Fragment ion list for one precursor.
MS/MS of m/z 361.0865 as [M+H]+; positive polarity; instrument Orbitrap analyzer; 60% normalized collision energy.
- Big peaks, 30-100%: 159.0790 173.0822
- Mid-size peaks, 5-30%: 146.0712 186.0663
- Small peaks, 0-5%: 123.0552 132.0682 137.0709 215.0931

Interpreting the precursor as [M+H]+ gives M = 361.0865 - 1.0073, i.e. 360.0792 Da.
Accurate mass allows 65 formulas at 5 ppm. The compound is C17H14ClFN4O2 (+0.8 ppm, 12 rings plus double bonds).
Product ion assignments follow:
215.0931 C11H11N4O+, loss of C6H4ClFO
186.0663 C10H8N3O+, loss of C7H7ClFNO
173.0822 C9H9N4+, loss of C8H6ClFO2
159.0790 C9H9N3+, loss of C8H6ClFNO2
146.0712 C8H8N3+, loss of C9H7ClFNO2
137.0709 C7H9N2O+, loss of C10H6ClFN2O
Fragments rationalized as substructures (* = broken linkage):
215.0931 *CC(=O)NCc1ccc(-n2ccnc2)nc1
173.0822 *NCc1ccc(-n2ccnc2)nc1
159.0790 *Cc1ccc(-n2ccnc2)nc1
146.0712 *c1ccc(-n2ccnc2)nc1
Record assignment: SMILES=O=C(COc1ccc(F)cc1Cl)NCc1ccc(-n2ccnc2)nc1; formula=C17H14ClFN4O2
